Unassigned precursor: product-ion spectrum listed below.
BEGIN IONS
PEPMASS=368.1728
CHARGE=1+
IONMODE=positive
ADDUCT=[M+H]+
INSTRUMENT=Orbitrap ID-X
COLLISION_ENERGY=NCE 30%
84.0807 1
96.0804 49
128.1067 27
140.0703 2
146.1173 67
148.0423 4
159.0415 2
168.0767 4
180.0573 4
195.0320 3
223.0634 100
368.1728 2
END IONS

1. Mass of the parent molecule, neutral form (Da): 367.1663
2. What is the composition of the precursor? C18H27ClN3O3+
3. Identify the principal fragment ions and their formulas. 223.0634 C11H12ClN2O+, 180.0573 C10H11ClN+, 146.1173 C7H16NO2+, 128.1067 C7H14NO+, 96.0804 C6H10N+
4. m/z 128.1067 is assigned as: C7H14NO+
5. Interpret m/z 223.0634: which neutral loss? C7H15NO2
6. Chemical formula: C18H26ClN3O3
7. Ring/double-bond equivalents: 7
8. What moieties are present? alcohol, methoxy, aniline nitrogen, urea, benzene ring, piperidine, pyrrolidine
9. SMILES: COCC1(O)CCN(C(=O)NC2CCN(c3cccc(Cl)c3)C2)CC1
10. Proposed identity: N-[1-(3-chlorophenyl)pyrrolidin-3-yl]-4-hydroxy-4-(methoxymethyl)piperidine-1-carboxamide
